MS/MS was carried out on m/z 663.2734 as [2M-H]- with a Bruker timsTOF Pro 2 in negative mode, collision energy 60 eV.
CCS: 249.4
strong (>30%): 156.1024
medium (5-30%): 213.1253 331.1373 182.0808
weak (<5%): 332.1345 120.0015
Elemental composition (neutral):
C14H24N2O5S
Report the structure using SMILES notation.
CN(C(=O)N1CCC(CCC(=O)O)CC1)C1CCS(=O)(=O)C1
